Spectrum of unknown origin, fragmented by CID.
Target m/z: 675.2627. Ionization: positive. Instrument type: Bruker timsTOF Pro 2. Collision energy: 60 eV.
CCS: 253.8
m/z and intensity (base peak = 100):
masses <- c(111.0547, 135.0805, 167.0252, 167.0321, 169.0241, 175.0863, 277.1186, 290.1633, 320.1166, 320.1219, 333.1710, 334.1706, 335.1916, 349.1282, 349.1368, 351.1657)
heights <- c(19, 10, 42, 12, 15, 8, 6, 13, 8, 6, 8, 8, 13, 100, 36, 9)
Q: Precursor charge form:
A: [2M+Na]+
Q: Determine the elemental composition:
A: C17H18N4O3
Q: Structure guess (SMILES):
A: C1CC(c2noc(C)n2)CN(C(=O)c2cc3nc(C)ccc3o2)C1
Q: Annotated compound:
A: 3-(5-methyl-1,2,4-oxadiazol-3-yl)-1-{5-methylfuro[3,2-b]pyridine-2-carbonyl}piperidine
